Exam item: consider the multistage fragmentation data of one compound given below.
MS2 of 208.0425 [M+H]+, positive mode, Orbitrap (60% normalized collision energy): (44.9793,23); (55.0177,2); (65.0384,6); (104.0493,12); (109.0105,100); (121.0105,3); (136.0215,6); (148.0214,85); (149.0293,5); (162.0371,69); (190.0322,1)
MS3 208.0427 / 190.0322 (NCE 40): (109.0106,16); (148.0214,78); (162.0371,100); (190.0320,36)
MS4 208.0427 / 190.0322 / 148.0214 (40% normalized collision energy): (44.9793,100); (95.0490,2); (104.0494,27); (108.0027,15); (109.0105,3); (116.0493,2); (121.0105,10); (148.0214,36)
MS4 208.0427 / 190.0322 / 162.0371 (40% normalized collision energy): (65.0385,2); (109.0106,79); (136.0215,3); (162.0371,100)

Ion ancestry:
C10H10NO2S+, minus H2O gives C10H8NOS+, minus C2H2O gives C8H6NS+
C10H10NO2S+, minus H2O gives C10H8NOS+, minus CO gives C9H8NS+
Which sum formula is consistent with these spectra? C10H9NO2S
Resolved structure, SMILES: O=C(O)CCc1nc2ccccc2s1
